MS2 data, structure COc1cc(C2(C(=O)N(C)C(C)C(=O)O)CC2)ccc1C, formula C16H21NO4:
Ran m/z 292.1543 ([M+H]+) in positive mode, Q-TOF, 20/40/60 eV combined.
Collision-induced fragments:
-----
161.097[100.0%]
146.073[27.4%]
105.070[26.9%]
131.050[17.5%]
91.055[12.6%]
103.055[10.5%]
129.071[6.7%]
131.085[6.4%]
115.054[6.2%]
189.092[6.2%]
121.065[5.7%]
145.065[5.7%]
-----
CCS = 167.6
